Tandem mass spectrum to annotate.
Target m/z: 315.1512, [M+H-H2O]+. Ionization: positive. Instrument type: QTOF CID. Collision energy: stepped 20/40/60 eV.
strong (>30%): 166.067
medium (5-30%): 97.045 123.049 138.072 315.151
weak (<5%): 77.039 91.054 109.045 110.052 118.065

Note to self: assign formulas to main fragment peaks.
166.067 C9H9FNO+; 138.072 C8H9FN+; 123.049 C7H6FN+; 109.045 C7H6F+; 97.045 C6H6F+
Which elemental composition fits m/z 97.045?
C6H6F+
Neutral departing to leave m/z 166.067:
C9H11NO
Class-specific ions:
109.045 = fluorobenzyl, 91.054 = benzyl/tropylium, 77.039 = phenyl
What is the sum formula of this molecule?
C18H21FN2O3
Please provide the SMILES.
CCOc1ccc(NC(=O)c2ccc(N(C)C)cc2F)cc1CO
